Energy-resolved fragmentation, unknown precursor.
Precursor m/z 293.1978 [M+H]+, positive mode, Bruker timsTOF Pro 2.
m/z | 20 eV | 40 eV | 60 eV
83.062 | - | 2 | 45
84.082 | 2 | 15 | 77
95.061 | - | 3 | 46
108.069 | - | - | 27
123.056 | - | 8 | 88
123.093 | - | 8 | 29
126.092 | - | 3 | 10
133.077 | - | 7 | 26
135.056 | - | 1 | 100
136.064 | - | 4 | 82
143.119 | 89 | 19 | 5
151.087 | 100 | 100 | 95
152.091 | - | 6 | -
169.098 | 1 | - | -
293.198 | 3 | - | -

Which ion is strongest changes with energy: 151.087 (C8H11N2O+) at the low end, 135.056 (C7H7N2O+) at the high end.
Question: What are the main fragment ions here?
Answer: 151.087 C8H11N2O+; 143.119 C7H15N2O+; 136.064 C7H8N2O+; 135.056 C7H7N2O+; 133.077 C8H9N2+; 123.093 C7H11N2+; 123.056 C6H7N2O+; 108.069 C6H8N2+
Question: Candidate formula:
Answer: C15H24N4O2
Question: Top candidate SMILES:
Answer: CC(=O)NC1CCCN(C(=O)c2c(C)n[nH]c2C(C)C)C1
